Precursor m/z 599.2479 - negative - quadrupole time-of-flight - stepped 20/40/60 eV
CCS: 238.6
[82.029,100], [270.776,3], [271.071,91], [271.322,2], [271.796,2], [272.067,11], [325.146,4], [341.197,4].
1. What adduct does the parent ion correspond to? [2M-H]-
2. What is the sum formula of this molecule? C17H17FN2O2
3. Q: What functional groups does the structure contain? amide; phenol; benzene ring; pyridine; aryl fluoride
4. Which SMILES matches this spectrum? O=C(c1ccncc1F)N(Cc1ccc(O)cc1)CC1CC1
